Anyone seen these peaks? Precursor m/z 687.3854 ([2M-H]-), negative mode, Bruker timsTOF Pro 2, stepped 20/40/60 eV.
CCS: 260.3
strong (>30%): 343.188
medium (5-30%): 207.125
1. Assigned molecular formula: C17H24N6O2
2. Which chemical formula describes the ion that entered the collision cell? C34H47N12O4-
3. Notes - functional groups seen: amide; pyrrolidine; pyrazole; pyrimidine
4. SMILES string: CC(C)c1[nH]ncc1C(=O)N1CCC(c2cc(O)nc(N(C)C)n2)C1
5. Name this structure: 2-(dimethylamino)-6-{1-[5-(propan-2-yl)-1H-pyrazole-4-carbonyl]pyrrolidin-3-yl}pyrimidin-4-ol
